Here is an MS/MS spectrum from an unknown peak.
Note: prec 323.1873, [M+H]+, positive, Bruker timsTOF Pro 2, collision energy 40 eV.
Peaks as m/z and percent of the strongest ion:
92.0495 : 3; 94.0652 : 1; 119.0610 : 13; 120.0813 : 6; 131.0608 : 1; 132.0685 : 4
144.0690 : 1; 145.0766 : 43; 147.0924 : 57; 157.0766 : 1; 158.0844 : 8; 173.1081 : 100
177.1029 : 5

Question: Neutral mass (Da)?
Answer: 322.1794
Question: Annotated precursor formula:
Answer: C19H23N4O+
Question: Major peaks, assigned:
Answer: 173.1081 C11H13N2+, 147.0924 C9H11N2+, 145.0766 C9H9N2+
Question: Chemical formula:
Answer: C19H22N4O
Question: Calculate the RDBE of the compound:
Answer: 11
Question: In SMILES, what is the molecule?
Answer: CCn1c(C(C)NCC(=O)Nc2ccccc2)nc2ccccc21
Question: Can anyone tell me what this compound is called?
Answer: 2-{[1-(1-ethyl-1H-1,3-benzodiazol-2-yl)ethyl]amino}-N-phenylacetamide
